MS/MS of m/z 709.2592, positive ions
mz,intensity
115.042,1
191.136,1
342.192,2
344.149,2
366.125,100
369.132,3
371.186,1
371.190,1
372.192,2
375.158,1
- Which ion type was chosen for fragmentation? [2M+Na]+
- neutral_monoisotopic_mass: 343.1354
- Molecular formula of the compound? C18H21N3O2S
- Count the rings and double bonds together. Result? 10
- Output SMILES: C1C(=O)N(CC)CC1C(=O)N1CCCC1c1nc2ccccc2s1
- Instrument: Bruker timsTOF Pro 2
- Energy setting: stepped 20/40/60 eV
